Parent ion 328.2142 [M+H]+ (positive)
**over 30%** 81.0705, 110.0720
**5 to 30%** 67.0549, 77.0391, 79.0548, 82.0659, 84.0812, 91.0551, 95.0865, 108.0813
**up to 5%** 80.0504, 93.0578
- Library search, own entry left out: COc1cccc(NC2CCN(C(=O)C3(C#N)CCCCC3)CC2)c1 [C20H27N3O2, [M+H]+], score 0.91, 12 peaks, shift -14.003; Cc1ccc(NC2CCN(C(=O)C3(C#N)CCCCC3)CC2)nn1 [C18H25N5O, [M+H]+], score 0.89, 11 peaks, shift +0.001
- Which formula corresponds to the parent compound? C18H25N5O
- Peak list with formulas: 110.0720 C5H8N3+, 81.0705 C6H9+, 79.0548 C6H7+
- Note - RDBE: 9
- Report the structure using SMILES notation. CN(c1cccnn1)C1CCN(C(=O)C2(C#N)CCCCC2)CC1
- MS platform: Bruker timsTOF Pro 2
- Collision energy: 60 eV
- CCS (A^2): 179.0
